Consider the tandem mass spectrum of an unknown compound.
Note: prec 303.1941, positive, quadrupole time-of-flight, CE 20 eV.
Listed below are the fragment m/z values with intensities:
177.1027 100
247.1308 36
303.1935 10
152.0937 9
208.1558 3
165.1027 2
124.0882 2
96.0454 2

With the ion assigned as [M+H]+, the free molecule has mass 303.1941 - 1.0073 = 302.1868.
There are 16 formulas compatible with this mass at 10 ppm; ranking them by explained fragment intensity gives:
C15H22N6O +4.3 ppm, 100%
C7H24ClFN10 +3.4 ppm, 92%
C12H23FN6O2 +0.6 ppm, 35%
C13H27N4O2P -1.1 ppm, 35%
Discriminating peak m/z 96.0454: C15H22N6O explains as C5H6NO+; C7H24ClFN10 has no candidate.
Result: C15H22N6O explains the most MS/MS signal at +4.3 ppm, RDBE 8.
Explaining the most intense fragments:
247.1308 C11H15N6O+, loss of butene (C4H8)
177.1027 C10H13N2O+, loss of C5H10N4
152.0937 C6H10N5+, loss of C9H13NO
These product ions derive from CC(C)(C)n1nnnc1CN1CCC(Oc2cccnc2)C1, molecular formula C15H22N6O.
